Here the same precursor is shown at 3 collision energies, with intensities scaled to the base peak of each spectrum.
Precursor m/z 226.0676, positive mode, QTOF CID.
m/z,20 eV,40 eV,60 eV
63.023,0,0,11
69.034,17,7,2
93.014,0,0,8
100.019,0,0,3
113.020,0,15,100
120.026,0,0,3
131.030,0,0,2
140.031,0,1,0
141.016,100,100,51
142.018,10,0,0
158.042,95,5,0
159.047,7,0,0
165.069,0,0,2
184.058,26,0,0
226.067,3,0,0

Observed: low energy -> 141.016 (C7H3F2O+) base peak; high energy -> 113.020 (C6H3F2+) base peak.
1. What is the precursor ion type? [M+H-CH3OH]+
2. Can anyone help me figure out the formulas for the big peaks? 184.058 C9H8F2NO+, 158.042 C7H6F2NO+, 141.016 C7H3F2O+, 113.020 C6H3F2+, 69.034 C4H5O+, 63.023 C5H3+
3. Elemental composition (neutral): C12H13F2NO3
4. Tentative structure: COC(=O)CC(C)NC(=O)c1c(F)cccc1F
